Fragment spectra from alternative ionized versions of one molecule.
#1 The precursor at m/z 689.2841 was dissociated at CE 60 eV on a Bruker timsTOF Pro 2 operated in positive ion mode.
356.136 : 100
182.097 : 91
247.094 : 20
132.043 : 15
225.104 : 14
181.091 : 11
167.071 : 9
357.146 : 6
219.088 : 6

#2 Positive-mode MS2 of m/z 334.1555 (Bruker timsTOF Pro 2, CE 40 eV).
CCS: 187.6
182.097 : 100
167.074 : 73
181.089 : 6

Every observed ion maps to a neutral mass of 333.1474 from 689.2841 as [2M+Na]+; 333.1482 from 334.1555 as [M+H]+.
formula	C20H19N3O2
fragments	from the [2M+Na]+ precursor, 356.136 C20H19N3NaO2+; 225.104 C14H13N2O+; 182.097 C13H12N+; 132.043 C6H7NNaO+
smiles	Cc1cccc(C(NC(=O)c2cc(C3CC3)on2)c2ccccn2)c1
